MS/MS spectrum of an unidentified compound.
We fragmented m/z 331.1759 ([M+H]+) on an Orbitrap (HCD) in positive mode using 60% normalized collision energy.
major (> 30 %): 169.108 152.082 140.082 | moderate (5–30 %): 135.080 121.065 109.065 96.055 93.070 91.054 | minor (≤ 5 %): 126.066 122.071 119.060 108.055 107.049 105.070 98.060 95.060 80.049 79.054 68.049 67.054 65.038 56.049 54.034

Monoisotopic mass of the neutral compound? 330.1692
Formula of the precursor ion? C17H23N4O3+
Major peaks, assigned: 169.108 C7H13N4O+, 152.082 C7H10N3O+, 140.082 C6H10N3O+
Fragment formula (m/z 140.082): C6H10N3O+
Which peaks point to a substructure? 91.054 = benzyl/tropylium
Elemental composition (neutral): C17H22N4O3
Substructures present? amide; methoxy; benzene ring
Best-matching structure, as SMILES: c1ccc(OC)c(CCC(=O)NCc2nnc3n2CCOCC3)c1
